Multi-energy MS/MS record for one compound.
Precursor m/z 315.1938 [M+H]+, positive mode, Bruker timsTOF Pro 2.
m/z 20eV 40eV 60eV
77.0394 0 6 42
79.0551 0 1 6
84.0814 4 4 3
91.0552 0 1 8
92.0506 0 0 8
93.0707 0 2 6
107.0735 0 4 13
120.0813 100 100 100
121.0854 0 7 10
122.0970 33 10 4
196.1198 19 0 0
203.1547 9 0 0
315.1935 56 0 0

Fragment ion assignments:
196.1198 C8H14N5O+; 122.0970 C8H12N+; 120.0813 C8H10N+; 107.0735 C7H9N+; 77.0394 C6H5+
Predicted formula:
C16H22N6O
Can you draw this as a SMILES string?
Cc1ccc(CN2CCCC(n3cnc(C(N)=O)n3)C2)c(C)n1
